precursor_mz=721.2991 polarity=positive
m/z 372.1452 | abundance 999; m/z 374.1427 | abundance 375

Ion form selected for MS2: [2M+Na]+
Calculate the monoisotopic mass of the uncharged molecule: 349.1557
Which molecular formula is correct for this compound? C18H24ClN3O2
MS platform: Bruker timsTOF Pro 2
Energy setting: 20/40/60 eV combined
CCS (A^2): 273.2
